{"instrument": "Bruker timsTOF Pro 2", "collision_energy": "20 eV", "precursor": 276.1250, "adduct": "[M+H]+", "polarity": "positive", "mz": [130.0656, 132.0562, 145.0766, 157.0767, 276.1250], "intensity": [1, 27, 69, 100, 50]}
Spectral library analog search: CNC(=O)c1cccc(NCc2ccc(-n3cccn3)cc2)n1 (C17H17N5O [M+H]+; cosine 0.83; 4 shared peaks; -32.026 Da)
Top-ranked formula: C16H13N5
Deduced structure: N#Cc1cccnc1NCc1cnn(-c2ccccc2)c1
